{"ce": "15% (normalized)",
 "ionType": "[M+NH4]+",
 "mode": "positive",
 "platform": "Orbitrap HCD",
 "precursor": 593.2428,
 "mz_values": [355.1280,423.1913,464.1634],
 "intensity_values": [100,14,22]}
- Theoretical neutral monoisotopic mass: 575.2090
- Candidate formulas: C31H33N3O6S (-0.1 ppm), C21H31F2N9O6S (+0.6 ppm), C31H39ClFNO2S2 (-0.9 ppm), C20H38FN5O9S2 (-0.9 ppm), C29H31Cl2N9 (+1.8 ppm); 271 CHNOPSFCl formulas within 5 ppm
- Elemental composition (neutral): C31H33N3O6S
- Formula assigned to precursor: C31H37N4O6S+
- Annotate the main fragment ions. 464.1634 C25H26N3O4S+
- What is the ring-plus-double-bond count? 17
- Name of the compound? zafirlukast
- SMILES: COc1cc(C(=O)NS(=O)(=O)c2ccccc2C)ccc1Cc1cn(C)c2ccc(NC(=O)OC3CCCC3)cc12
